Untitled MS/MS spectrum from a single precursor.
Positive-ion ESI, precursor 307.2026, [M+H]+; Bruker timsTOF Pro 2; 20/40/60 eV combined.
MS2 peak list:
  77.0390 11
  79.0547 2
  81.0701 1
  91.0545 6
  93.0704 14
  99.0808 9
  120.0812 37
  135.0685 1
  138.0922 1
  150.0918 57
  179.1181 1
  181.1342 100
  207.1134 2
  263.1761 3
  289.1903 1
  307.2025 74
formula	C17H26N2O3
smiles	COc1c(C)cnc(CN(C)C(=O)C2CCCOC2C)c1C
name	N-[(4-methoxy-3,5-dimethylpyridin-2-yl)methyl]-N,2-dimethyloxane-3-carboxamide
